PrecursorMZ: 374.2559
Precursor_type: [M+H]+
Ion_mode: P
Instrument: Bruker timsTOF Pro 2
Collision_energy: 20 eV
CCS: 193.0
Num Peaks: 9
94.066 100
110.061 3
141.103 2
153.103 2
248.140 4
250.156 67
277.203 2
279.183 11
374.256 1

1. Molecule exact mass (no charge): 373.2478
2. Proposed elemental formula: C20H31N5O2
3. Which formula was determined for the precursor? C20H32N5O2+
4. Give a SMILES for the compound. Cc1nc(CN2CCC(CNC(=O)N(C)Cc3cccn3C)CC2)oc1C
